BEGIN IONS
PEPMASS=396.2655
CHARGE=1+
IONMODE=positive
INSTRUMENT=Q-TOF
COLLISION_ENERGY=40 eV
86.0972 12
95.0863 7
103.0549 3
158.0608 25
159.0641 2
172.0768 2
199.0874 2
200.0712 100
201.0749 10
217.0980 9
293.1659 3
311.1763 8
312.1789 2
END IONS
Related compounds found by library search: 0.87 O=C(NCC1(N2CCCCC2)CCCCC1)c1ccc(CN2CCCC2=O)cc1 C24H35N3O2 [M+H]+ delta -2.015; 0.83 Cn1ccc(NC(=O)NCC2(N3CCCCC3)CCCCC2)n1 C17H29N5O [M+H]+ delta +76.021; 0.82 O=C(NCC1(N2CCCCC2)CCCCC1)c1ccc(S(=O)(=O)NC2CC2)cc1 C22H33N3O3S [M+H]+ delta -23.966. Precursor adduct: [M+H]+. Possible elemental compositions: C19H36F3N3S (0.0 ppm), C24H33N3O2 (+2.4 ppm), C19H39FNO4P (-4.7 ppm), C12H30F5N9 (+9.6 ppm); 35 CHNOPSFCl formulas within 10 ppm. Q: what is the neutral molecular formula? C24H33N3O2. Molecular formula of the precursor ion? C24H34N3O2+. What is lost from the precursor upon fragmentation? C5H11N (piperidine) to 311.1763. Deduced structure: O=C(CCc1ncc(-c2ccccc2)o1)NCC1(N2CCCCC2)CCCCC1.
